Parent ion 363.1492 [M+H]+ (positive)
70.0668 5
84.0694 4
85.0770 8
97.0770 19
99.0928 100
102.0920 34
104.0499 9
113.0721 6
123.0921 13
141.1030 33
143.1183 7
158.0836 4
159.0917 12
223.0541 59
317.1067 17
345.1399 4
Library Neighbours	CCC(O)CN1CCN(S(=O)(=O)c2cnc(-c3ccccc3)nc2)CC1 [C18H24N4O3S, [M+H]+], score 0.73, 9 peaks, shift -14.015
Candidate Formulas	C17H22N4O3S (+1.8 ppm), C14H21ClF2N6O (-3.9 ppm), C17H19FN4O4 (+8.0 ppm), C14H18N8O4 (-8.8 ppm); 92 CHNOPSFCl formulas within 10 ppm
Formula	C17H22N4O3S
Rdbe	9
Smiles	O=S(=O)(c1cnc(-c2ccccc2)nc1)N1CCN(CCCO)CC1
Instrument	Bruker timsTOF Pro 2
Collision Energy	40 eV
Ccs	192.5
